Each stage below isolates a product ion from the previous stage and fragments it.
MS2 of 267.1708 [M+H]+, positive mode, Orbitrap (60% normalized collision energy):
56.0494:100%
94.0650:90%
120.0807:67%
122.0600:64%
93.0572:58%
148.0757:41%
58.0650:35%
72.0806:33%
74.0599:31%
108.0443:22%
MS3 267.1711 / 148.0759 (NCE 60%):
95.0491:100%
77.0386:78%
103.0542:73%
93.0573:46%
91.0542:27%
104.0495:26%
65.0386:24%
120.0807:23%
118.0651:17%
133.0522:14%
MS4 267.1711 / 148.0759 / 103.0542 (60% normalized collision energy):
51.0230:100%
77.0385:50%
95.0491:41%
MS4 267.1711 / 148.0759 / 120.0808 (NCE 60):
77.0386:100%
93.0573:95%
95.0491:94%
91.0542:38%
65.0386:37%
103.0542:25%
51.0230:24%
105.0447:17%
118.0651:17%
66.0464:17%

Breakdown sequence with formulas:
C14H23N2O3+, minus C5H13NO2 gives C9H10NO+, minus CH3NO gives C8H7+
C14H23N2O3+, minus C5H13NO2 gives C9H10NO+, minus CO gives C8H10N+
Question: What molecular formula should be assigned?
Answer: C14H22N2O3
Question: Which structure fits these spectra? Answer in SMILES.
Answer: O(CC(O)CNC(C)C)c1ccc(NC(C)=O)cc1
Question: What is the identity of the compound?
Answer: practolol
